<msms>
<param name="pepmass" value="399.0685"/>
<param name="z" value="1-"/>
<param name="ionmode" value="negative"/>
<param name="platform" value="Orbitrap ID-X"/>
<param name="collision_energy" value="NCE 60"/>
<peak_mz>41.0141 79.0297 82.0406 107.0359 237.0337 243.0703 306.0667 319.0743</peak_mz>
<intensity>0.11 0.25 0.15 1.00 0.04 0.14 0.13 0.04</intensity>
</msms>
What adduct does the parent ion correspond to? [M-H]-. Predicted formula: C19H17ClN4O2S. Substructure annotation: carboxylic acid, benzene ring, thiophene, aryl chloride. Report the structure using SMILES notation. Cc1nnc2n1-c1sc(C)c(C)c1C(c1ccc(Cl)cc1)=NC2CC(=O)O.
